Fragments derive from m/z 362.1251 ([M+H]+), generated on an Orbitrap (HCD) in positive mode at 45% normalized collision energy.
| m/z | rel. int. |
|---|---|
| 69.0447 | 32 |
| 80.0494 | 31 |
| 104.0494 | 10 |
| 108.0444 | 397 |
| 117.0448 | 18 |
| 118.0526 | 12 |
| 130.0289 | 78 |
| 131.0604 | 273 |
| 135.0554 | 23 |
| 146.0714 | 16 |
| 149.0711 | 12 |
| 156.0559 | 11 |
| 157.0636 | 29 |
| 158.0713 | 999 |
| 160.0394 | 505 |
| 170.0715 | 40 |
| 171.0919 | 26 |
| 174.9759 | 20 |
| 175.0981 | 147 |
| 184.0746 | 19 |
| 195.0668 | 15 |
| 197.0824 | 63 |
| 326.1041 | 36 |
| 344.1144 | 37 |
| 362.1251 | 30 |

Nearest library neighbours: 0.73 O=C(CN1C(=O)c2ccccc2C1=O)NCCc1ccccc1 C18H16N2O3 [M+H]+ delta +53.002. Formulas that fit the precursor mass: C12H20F4N3O3P (0.0 ppm), C19H15N5O3 (+0.9 ppm), C14H18F3N5OS (-1.6 ppm), C9H22ClFN7O3P (-4.4 ppm), C14H24ClN5S2 (+4.6 ppm); 43 CHNOPSFCl formulas within 5 ppm. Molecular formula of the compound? C19H15N5O3. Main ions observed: 175.0981 C9H11N4+, 160.0394 C9H6NO2+, 158.0713 C9H8N3+, 131.0604 C8H7N2+, 130.0289 C8H4NO+. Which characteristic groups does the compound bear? amide, imide, benzene ring, pyridine, imidazole. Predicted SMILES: O=C(CN1C(=O)c2ccccc2C1=O)NCc1cccnc1-n1ccnc1.
